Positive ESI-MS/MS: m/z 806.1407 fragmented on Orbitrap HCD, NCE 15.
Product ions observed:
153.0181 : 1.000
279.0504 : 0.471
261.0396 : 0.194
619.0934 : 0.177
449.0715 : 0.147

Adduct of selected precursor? [M+NH4]+
Determine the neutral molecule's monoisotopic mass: 788.1072
From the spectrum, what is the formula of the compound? C34H28O22
What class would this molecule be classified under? Phenylpropanoids and polyketides > Tannins
Biosynthetic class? Shikimates and Phenylpropanoids; Phenolic acids (C6-C1)
2D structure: O=C(OCC1OC(OC(=O)c2cc(O)c(O)c(O)c2)C(O)C(OC(=O)c2cc(O)c(O)c(O)c2)C1OC(=O)c1cc(O)c(O)c(O)c1)c1cc(O)c(O)c(O)c1
Annotated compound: 1,3,4,6-Tetragalloylglucose
Commonly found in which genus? Euphorbia
